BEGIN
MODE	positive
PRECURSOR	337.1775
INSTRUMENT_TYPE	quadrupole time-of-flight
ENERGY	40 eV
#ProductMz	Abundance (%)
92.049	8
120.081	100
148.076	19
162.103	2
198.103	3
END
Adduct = [M+H]+
Candidate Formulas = C20H23F3O (+0.4 ppm), C18H20N6O (+1.1 ppm), C13H26FN4O3P (-7.2 ppm), C12H24F4N2O4 (+8.9 ppm); 41 CHNOPSFCl formulas within 10 ppm
Formula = C18H20N6O
Precursor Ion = C18H21N6O+
Fragments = 148.076 C9H10NO+; 120.081 C8H10N+; 92.049 C6H6N+
Smiles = Cc1ccc(NC(=O)CCCc2ccccn2)cc1-n1nnnc1C
